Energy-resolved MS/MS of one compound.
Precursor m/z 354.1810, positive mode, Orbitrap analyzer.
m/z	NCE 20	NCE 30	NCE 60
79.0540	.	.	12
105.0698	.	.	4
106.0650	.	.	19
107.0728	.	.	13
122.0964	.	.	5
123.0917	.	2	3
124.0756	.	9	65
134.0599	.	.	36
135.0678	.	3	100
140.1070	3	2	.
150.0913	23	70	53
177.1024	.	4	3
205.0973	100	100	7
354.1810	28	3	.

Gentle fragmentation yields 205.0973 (C11H13N2O2+) as the main ion, while stronger fragmentation makes 135.0678 (C8H9NO+) the main ion.
- Ionization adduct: [M+H]+
- Which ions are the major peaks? 205.0973 C11H13N2O2+; 150.0913 C9H12NO+; 135.0678 C8H9NO+; 134.0599 C8H8NO+; 107.0728 C7H9N+; 106.0650 C7H8N+; 79.0540 C6H7+
- Assigned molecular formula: C20H23N3O3
- Propose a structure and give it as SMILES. COc1ccc(C)cc1N1CC(C(=O)NCc2cccc(C)n2)CC1=O
